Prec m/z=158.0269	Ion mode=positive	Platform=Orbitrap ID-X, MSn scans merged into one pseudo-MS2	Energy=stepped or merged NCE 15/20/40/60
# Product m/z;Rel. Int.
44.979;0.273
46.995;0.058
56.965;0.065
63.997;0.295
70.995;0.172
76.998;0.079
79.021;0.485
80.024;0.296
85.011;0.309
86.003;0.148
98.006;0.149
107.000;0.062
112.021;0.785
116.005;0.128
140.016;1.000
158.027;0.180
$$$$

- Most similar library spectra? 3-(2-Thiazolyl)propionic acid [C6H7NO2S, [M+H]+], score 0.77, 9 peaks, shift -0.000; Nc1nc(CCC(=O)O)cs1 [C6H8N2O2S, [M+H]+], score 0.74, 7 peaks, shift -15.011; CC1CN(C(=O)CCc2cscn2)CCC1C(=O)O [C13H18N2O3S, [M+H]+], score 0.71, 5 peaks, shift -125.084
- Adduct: [M+H]+
- Neutral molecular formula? C6H7NO2S
- Main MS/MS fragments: 140.016 C6H6NOS+; 112.021 C5H6NS+; 98.006 C4H4NS+
- What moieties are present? carboxylic acid, thiazole
- Compound: 3-(1,3-thiazol-4-yl)propanoic acid
- Please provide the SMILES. c1nc(CCC(=O)O)cs1
